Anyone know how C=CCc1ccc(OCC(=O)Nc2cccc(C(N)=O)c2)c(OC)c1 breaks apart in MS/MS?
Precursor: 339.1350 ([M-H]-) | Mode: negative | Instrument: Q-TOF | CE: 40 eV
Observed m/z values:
strong (>30%): 148.053
medium (5-30%): 163.077 223.100 266.107
weak (<5%): 175.053 265.099
